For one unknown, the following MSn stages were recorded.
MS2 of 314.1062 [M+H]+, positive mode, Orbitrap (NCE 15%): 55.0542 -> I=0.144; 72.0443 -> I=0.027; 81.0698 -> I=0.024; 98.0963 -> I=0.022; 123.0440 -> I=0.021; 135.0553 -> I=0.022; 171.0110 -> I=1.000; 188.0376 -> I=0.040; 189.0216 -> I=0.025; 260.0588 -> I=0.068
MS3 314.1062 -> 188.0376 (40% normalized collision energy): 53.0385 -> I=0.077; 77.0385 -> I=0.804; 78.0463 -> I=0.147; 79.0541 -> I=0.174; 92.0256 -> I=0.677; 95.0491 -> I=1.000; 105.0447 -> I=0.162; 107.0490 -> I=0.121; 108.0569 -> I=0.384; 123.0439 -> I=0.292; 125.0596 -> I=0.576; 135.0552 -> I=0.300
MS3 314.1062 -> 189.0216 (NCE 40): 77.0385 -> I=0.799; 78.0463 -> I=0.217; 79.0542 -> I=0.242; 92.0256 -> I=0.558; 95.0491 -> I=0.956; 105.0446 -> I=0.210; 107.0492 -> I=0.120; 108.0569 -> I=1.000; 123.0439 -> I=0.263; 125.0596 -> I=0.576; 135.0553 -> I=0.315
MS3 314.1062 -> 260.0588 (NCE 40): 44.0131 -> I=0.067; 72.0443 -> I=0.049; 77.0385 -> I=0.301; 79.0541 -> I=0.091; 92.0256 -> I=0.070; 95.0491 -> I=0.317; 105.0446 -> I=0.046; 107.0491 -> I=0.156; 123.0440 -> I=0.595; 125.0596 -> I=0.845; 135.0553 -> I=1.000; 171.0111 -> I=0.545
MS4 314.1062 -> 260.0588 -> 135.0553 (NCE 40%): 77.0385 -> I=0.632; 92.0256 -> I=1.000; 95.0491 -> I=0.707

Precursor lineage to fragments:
C14H20NO5S+ -(C7H10O2)-> C7H10NO3S+
C14H20NO5S+ -(C7H11NO)-> C7H9O4S+
C14H20NO5S+ -(C4H6)-> C10H14NO5S+
Q: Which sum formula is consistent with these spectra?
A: C14H19NO5S
Q: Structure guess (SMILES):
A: COc1ccc(S(=O)(=O)NC(=O)C(C)OCC2CC2)cc1
